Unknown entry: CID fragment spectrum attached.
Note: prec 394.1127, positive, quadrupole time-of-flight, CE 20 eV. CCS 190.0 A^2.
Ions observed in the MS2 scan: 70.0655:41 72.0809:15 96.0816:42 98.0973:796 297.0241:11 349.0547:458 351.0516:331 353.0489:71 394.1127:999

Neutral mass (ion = [M+H]+): 394.1127 - 1.0073 = 393.1054 Da.
Formula: C16H25Cl2N3O2S, +2.5 ppm, RDBE 5 (one of 144 candidates at 10 ppm).
MS2 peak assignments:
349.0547 C14H19Cl2N2O2S+, loss of dimethylamine or ethylamine (C2H7N)
98.0973 C6H12N+, loss of C10H14Cl2N2O2S
96.0816 C6H10N+, loss of C10H16Cl2N2O2S
70.0655 C4H8N+, loss of C12H18Cl2N2O2S
Fragment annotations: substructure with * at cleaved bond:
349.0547 *CCN(C1CCN(C)CC1)S(=O)(=O)c1ccc(Cl)c(Cl)c1
98.0973 *C1CCN(C)CC1
96.0816 *C1CCN(C)CC1
70.0655 *CCN(C)C
Output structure CN(C)CCN(C1CCN(C)CC1)S(=O)(=O)c1ccc(Cl)c(Cl)c1, formula C16H25Cl2N3O2S.
